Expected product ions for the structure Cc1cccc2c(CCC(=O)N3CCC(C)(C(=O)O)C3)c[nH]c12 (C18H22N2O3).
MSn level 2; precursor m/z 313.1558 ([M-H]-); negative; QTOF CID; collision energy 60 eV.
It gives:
128.0720 100 C6H10NO2-
156.0821 63 C11H10N-
130.0668 23 C9H8N-
98.0608 4 C5H8NO-
158.0972 2 C11H12N-
